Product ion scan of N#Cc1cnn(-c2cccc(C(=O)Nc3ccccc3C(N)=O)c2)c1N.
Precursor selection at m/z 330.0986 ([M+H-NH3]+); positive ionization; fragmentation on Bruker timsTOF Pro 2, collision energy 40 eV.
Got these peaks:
90.0341	84
118.0526	24
120.0445	52
129.0450	45
146.0243	369
156.0561	376
182.0593	25
183.0670	840
184.0507	169
211.0617	999
303.0875	36
312.0891	47
330.0981	132
